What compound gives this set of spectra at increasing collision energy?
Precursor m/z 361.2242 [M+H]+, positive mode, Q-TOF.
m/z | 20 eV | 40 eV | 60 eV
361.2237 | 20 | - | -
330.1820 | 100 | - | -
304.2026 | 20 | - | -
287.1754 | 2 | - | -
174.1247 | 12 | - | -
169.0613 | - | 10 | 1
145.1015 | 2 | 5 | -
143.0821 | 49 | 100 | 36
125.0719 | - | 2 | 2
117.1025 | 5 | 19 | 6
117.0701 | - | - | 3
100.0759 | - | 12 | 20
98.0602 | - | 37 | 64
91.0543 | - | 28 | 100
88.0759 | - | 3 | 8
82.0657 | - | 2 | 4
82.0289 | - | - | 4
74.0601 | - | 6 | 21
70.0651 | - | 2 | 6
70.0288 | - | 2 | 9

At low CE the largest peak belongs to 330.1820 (C18H24N3O3+); by high CE, 91.0543 (C7H7+) is largest.
FORMULA: C19H28N4O3
SMILES: C1(CNC(=O)N2CCOC(CNC(=O)NC)C2)(c2ccccc2)CCC1
